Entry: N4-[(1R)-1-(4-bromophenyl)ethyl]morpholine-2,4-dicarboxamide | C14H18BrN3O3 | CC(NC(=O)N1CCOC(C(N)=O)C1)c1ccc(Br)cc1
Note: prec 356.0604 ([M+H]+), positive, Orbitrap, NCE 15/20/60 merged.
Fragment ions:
strong (>30%): 86.0597 104.0617 174.0869 182.9802
medium (5-30%): 129.0655
weak (<5%): 58.0649 78.0461 103.0539
